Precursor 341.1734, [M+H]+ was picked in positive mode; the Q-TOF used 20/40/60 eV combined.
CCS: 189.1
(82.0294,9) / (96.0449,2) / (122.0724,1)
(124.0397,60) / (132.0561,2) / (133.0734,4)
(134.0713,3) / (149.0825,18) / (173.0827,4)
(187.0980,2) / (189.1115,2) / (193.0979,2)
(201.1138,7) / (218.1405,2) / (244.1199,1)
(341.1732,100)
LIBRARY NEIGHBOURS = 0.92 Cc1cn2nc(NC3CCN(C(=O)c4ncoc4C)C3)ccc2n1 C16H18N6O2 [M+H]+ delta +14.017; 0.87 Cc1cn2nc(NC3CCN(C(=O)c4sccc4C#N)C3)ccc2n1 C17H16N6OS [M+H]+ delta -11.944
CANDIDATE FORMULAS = C19H23F3O2 (+3.3 ppm), C17H20N6O2 (+4.0 ppm), C22H22F2O (+6.6 ppm), C22H20N4 (-7.9 ppm); 46 CHNOPSFCl formulas within 10 ppm
FORMULA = C17H20N6O2
PRECURSOR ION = C17H21N6O2+
GROUPS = amide; pyrrolidine; imidazole
SMILES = Cc1cn2nc(NC3CCN(C(=O)c4nc(C)oc4C)C3)ccc2n1
NAME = 1-(2,5-dimethyl-1,3-oxazole-4-carbonyl)-N-{2-methylimidazo[1,2-b]pyridazin-6-yl}pyrrolidin-3-amine
